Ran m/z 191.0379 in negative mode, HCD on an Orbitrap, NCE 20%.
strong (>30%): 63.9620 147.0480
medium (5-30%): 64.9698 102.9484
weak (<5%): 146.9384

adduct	[M-H]-
neutral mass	192.0456
formula	C7H12O4S
neutral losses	CO2 (carbon dioxide) to 147.0480
groups	carboxylic acid, sulfone
smiles	O=S1(=O)CCCCCC1C(=O)O
